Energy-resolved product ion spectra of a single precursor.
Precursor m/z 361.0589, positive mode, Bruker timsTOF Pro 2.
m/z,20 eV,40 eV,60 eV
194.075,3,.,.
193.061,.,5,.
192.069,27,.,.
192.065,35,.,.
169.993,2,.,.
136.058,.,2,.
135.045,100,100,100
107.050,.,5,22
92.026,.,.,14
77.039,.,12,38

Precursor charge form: [M+H]+
Exercise: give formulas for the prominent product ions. 77.039 C6H5+
What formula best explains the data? C13H11F3N4O3S
Elucidated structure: COc1ccc(C(=O)NCC(=O)Nc2nnc(C(F)(F)F)s2)cc1
